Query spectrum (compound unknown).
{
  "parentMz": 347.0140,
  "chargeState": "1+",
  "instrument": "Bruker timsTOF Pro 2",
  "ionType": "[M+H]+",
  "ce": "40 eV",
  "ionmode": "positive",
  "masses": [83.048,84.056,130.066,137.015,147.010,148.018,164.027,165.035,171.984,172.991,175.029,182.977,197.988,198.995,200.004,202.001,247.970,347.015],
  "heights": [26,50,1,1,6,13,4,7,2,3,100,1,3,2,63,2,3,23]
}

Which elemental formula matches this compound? C12H12Cl2N4O2S. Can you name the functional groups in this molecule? sulfonamide; benzene ring; aryl chloride. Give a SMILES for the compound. Cn1nncc1S(=O)(=O)N1CCc2cc(Cl)cc(Cl)c2C1.
